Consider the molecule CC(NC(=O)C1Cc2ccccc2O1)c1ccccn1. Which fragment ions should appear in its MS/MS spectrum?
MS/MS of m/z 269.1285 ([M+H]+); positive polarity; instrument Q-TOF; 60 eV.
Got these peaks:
MZ = [119.0496, 106.0654, 91.0546, 80.0499, 79.0545, 78.0341, 77.0387, 65.0388];
intensity = [3, 80, 100, 3, 4, 85, 11, 6];
CCS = 162.0
